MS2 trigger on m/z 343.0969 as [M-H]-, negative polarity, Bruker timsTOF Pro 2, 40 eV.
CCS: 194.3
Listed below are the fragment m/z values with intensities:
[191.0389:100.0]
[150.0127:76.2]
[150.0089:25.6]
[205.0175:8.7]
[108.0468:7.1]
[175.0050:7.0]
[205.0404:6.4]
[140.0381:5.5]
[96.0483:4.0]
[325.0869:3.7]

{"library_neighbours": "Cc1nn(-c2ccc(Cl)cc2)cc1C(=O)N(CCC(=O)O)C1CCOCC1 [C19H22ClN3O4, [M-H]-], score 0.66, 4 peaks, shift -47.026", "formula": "C17H17ClN4O2", "fragments": "205.0175 C10H6ClN2O-, 191.0389 C10H8ClN2-, 175.0050 C9H4ClN2-, 140.0381 C9H4N2-, 108.0468 C6H6NO-", "rdbe": "11", "name": "1-(4-chlorophenyl)-N-[(4,5-dimethyl-1,3-oxazol-2-yl)methyl]-3-methyl-1H-pyrazole-4-carboxamide", "smiles": "Cc1nn(-c2ccc(Cl)cc2)cc1C(=O)NCc1nc(C)c(C)o1"}
